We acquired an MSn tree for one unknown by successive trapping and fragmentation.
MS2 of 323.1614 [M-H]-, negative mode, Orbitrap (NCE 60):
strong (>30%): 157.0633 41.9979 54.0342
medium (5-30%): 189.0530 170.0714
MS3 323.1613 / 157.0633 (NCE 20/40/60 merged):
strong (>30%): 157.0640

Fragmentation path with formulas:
C17H19N6O-, minus C8H12N3O gives C9H7N3-
FORMULA	C17H20N6O
SMILES	Cc1cc(C(=O)NCCc2nnc(-c3ccccc3)n2C)n(C)n1
